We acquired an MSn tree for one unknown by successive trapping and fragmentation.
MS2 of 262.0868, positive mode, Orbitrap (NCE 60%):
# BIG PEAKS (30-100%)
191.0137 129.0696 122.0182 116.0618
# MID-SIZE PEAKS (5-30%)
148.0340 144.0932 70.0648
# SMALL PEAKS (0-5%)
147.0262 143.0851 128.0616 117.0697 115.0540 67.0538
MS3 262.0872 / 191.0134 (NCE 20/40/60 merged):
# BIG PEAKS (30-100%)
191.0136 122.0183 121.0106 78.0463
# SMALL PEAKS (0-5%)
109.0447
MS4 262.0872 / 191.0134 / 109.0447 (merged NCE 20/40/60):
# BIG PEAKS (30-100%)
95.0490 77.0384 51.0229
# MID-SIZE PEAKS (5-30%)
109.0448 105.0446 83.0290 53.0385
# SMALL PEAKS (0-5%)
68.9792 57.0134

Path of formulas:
C12H15F3NS+, minus C4H9N gives C8H6F3S+
ADDUCT	[M+H]+
FORMULA	C12H14F3NS
SMILES	FC(F)(F)Sc1ccc(C2CCCNC2)cc1
